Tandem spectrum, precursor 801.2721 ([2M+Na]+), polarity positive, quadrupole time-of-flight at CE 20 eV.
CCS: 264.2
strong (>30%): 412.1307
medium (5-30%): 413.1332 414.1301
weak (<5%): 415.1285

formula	C19H23N3O4S
